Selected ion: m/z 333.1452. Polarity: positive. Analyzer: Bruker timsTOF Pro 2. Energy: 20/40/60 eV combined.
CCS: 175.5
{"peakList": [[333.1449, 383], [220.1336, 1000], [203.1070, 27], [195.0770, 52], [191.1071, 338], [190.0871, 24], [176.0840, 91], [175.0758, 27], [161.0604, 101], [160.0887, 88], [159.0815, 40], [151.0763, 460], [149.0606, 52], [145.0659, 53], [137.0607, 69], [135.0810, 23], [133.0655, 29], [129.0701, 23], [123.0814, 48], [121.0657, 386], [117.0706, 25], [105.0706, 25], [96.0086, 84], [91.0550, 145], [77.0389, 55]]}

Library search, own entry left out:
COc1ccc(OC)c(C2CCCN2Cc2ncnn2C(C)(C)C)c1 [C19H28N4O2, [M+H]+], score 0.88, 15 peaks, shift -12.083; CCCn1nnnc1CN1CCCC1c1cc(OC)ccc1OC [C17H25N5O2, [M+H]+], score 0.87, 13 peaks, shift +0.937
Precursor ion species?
[M+H]+
Formula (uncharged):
C17H20N2O5
Give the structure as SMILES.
COc1ccc(OC)c(C2CCCN2Cc2nc(C(=O)O)co2)c1
